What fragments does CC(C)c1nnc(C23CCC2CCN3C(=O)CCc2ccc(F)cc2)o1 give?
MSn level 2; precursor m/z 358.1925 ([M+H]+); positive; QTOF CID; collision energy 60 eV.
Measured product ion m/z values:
strong (>30%): 96.0814 109.0456
medium (5-30%): 77.0394 82.0658 103.0547 121.0766 123.0618 138.1034
CCS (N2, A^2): 179.9
